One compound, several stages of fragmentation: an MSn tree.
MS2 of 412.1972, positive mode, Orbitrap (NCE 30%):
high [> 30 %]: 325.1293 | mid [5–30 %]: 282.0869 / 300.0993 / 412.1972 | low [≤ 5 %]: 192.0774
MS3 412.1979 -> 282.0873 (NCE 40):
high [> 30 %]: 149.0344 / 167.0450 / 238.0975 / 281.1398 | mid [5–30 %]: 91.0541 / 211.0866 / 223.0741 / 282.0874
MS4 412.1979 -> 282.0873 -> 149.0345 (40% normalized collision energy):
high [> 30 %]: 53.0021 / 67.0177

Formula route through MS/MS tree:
C21H26N5O4+ -(C6H14N2O)-> C15H12N3O3+ -(C8H7NO)-> C7H5N2O2+
Q: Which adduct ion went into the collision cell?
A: [M+H]+
Q: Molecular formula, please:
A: C21H25N5O4
Q: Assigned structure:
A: Cc1ccc(-n2c(=O)[nH]c3c(C(=O)NCCN4CCOCC4)cn(C)c3c2=O)cc1
